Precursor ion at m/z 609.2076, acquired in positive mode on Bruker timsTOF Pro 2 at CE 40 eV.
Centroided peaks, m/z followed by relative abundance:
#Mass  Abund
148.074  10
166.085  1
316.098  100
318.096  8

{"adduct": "[2M+Na]+", "formula": "C15H19NO3S", "fragments": "316.098 C15H19NNaO3S+; 148.074 C7H11NNaO+", "smiles": "CC(CN(C(=O)C1CC1c1ccsc1)C1CC1)C(=O)O"}
